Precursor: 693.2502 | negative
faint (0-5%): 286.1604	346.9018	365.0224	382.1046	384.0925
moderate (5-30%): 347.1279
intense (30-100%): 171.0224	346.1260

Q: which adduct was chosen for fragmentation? [2M-H]-
From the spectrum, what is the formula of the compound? C17H21N3O3S
Anyone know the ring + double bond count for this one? 9
Molecular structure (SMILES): Cc1ccc(C(C)NC(=O)Nc2cc(S(C)(=O)=O)ccn2)cc1C
Instrument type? Bruker timsTOF Pro 2
Which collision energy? stepped 20/40/60 eV
